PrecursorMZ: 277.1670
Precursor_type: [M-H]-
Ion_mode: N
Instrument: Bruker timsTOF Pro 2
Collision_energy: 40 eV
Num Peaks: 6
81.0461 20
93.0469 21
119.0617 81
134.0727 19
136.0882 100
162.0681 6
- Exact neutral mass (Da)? 278.1743
- What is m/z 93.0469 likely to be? C5H5N2-
- what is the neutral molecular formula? C14H22N4O2
- Rings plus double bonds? 6
- Which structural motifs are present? urea, imidazole
- Report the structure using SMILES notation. CCOC1CC(NC(=O)NC2CCc3[nH]cnc3C2)C1
